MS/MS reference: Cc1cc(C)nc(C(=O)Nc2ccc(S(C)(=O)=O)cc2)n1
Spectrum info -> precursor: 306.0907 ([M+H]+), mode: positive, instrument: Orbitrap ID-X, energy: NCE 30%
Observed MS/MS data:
abundant, 30-100%: m/z 125.0709
less abundant, 5-30%: m/z 107.0603 [C6H7N2+],109.0759 [C6H9N2+],153.0658,288.0804 [C14H14N3O2S+],306.0908 [C14H16N3O3S+]
